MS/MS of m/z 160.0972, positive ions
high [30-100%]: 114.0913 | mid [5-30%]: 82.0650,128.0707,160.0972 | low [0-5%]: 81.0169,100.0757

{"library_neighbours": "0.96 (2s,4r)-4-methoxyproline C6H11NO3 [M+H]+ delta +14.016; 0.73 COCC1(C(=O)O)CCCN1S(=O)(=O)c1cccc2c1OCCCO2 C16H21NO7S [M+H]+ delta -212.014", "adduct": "[M+H]+", "formula": "C7H13NO3", "fragments": "128.0707 C6H10NO2+, 114.0913 C6H12NO+, 82.0650 C5H8N+", "class": "Organic acids and derivatives > Carboxylic acids and derivatives", "np_class": "Alkaloids; Ornithine alkaloids; Pyrrolidine alkaloids", "groups": "carboxylic acid; methoxy; tertiary amine; pyrrolidine", "smiles": "COC1CC(C(=O)O)N(C)C1", "name": "(2S,4S)-4-Methoxy-1-methylpyrrolidine-2-carboxylic acid", "instrument": "Orbitrap ID-X", "collision_energy": "NCE 20%"}
